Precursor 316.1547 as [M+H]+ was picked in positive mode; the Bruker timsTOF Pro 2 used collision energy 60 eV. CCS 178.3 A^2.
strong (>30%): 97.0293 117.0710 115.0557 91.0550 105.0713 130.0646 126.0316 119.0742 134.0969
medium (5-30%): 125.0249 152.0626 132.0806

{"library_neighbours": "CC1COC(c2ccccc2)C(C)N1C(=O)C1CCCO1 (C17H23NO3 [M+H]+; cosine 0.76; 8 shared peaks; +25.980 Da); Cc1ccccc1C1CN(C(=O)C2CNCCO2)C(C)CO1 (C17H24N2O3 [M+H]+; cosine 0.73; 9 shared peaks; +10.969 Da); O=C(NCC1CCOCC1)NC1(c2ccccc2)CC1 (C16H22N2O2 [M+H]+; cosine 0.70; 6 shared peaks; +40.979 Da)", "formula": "C18H21NO4", "rdbe": "9", "groups": "tertiary amine; benzene ring; morpholine", "smiles": "Cc1ccccc1C1CN(Cc2cc(=O)c(O)co2)C(C)CO1"}
